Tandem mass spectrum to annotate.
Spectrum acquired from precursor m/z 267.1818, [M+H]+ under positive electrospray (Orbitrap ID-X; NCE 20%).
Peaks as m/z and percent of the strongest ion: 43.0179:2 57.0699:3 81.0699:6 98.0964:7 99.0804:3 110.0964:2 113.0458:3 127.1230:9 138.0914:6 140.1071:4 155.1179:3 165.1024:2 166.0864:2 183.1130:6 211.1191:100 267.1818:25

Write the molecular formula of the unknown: C13H22N4O2. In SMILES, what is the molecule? CC(C)(C)n1cc(C(=O)NCC2CCCCO2)nn1.
